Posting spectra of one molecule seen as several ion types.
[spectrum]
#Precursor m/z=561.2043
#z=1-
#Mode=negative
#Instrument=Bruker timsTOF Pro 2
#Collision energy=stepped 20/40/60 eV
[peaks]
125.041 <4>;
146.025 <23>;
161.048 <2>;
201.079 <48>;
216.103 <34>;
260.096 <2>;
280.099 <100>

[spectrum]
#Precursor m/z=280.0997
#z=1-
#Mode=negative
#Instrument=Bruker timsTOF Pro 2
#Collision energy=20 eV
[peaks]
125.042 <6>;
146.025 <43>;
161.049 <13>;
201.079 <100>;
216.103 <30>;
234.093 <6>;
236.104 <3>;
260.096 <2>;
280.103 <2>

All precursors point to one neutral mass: 281.1058 from 561.2043 as [2M-H]-; 281.1070 from 280.0997 as [M-H]-.
formula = C14H16FNO4
fragments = from the [2M-H]- precursor, 280.099 C14H15FNO4-, 216.103 C13H14NO2-, 146.025 C8H4NO2-, 125.041 C7H6FO-
smiles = COc1ccc(C(=O)N(CC(=O)O)CC2CC2)c(F)c1
name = 2-[N-(cyclopropylmethyl)-1-(2-fluoro-4-methoxyphenyl)formamido]acetic acid
